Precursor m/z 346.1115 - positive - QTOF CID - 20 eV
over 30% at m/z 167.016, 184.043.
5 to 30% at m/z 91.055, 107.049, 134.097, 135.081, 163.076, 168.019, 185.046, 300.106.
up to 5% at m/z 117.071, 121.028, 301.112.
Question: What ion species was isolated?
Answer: [M+H]+
Question: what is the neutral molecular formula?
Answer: C18H19NO4S
Question: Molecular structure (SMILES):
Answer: CCC(NC(=O)c1ccc(S(C)=O)cc1)(C(=O)O)c1ccccc1
